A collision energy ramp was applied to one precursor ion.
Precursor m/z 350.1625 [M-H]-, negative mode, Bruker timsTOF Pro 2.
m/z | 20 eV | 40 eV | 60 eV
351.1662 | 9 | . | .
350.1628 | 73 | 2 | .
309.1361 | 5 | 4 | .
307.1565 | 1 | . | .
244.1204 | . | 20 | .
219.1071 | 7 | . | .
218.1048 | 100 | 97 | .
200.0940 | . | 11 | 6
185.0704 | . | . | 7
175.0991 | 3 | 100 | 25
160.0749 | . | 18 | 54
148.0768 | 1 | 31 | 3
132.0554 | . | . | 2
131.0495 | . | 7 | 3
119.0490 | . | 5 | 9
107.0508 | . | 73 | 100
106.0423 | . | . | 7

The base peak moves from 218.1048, C10H12N5O-, at the lowest energy to 107.0508, C7H7O-, at the highest.
Question: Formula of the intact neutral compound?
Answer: C19H21N5O2
Question: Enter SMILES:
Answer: Cc1nn(C)c(C)c1-c1cc(C(=O)NC2COc3ccccc3C2)[nH]n1
Question: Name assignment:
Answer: N-(3,4-dihydro-2H-1-benzopyran-3-yl)-1',3',5'-trimethyl-1H,1'H-[3,4'-bipyrazole]-5-carboxamide
